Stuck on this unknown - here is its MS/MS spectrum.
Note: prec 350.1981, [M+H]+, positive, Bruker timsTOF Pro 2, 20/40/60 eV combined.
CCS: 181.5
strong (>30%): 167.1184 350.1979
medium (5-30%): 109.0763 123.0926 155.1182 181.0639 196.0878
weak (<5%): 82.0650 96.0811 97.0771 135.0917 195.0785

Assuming [M+H]+, subtracting the adduct gives 350.1981 - 1.0073 = 349.1908 Da for the neutral.
Candidate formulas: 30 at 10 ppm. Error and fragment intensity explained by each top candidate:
C20H23N5O +1.6 ppm, 100%
C12H27N7O3S +3.5 ppm, 84%
C15H23F4N5 +5.3 ppm, 86%
Going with C20H23N5O here - most fragments fit it, +1.6 ppm off, RDBE 12.
Product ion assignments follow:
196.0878 C12H10N3+, loss of C8H14N2O
167.1184 C9H15N2O+, loss of C11H9N3
155.1182 C8H15N2O+, loss of C12H9N3
135.0917 C8H11N2+, loss of C12H13N3O
123.0926 C7H11N2+, loss of C13H13N3O
109.0763 C6H9N2+, loss of C14H15N3O
Putative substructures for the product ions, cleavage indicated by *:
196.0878 *CNc1c(C#N)cnc2c(C)cccc12
167.1184 *Cc1c(C)nn(CCOC)c1C
155.1182 *c1c(C)nn(CCOC)c1C
135.0917 *CCn1nc(C)c(C*)c1C
With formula C20H23N5O, the structure that explains the spectrum is COCCn1nc(C)c(CNc2c(C#N)cnc3c(C)cccc23)c1C.
